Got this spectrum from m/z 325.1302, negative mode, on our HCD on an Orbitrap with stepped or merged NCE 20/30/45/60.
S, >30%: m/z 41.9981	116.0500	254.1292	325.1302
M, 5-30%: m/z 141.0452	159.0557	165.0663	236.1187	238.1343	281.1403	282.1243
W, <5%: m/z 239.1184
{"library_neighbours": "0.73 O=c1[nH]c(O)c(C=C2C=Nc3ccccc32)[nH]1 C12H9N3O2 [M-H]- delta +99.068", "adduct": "[M-H]-", "neutral_mass": "326.1379", "candidate_formulas": "C15H20F2N4S (-0.6 ppm), C9H22N6O5S (+0.7 ppm), C17H18N4O3 (-1.3 ppm), C14H27FO3S2 (-3.3 ppm), C12H21F3N4OS (-4.1 ppm); 25 CHNOPSFCl formulas within 5 ppm", "formula": "C17H18N4O3", "smiles": "O=C1NC(=O)C2(CCCCC2NC(=O)c2cc3ccccc3[nH]2)N1"}
